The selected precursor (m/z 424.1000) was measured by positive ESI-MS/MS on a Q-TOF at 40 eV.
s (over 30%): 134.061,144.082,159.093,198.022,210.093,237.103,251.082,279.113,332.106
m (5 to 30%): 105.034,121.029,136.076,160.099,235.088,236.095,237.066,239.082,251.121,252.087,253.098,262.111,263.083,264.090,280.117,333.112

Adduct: [M+H]+. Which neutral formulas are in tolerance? C18H21N3O5S2 (+1.1 ppm), C20H22ClNO5S (+4.7 ppm), C22H19ClN3O2P (+5.6 ppm), C14H22F4NO5PS (+8.2 ppm), C16H16Cl2FN9 (+8.9 ppm); 228 CHNOPSFCl formulas within 10 ppm. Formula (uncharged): C18H21N3O5S2. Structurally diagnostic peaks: 105.034 = benzoyl. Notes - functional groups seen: amide; aniline nitrogen; sulfonamide; benzene ring. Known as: N-[3-(1,1-dioxo-1lambda6,2-thiazolidin-2-yl)-4-methylphenyl]-4-(methylsulfamoyl)benzamide. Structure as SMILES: CNS(=O)(=O)c1ccc(C(=O)Nc2ccc(C)c(N3CCCS3(=O)=O)c2)cc1.
